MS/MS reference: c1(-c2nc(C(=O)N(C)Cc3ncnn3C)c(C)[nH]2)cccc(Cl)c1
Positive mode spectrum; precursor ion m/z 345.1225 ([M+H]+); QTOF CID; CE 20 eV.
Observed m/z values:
mass/charge	Rel. Int.	assignment
84.056	134	C3H6N3+
127.098	1000	C5H11N4+
219.032	818	C11H8ClN2O+
345.123	578	C16H18ClN6O+
CCS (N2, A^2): 180.0
